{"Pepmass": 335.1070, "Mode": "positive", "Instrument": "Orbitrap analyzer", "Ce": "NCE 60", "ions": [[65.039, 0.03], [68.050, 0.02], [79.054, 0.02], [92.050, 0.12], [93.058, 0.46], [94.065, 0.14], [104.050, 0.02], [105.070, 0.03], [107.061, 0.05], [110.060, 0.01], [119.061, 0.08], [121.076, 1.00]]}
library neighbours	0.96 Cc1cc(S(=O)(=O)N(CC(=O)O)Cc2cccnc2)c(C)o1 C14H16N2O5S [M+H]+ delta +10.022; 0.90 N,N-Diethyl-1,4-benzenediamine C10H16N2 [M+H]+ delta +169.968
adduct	[M+H]+
neutral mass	334.0987
formula	C16H18N2O4S
precursor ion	C16H19N2O4S+
smiles	CCc1ccccc1S(=O)(=O)N(CC(=O)O)Cc1cccnc1
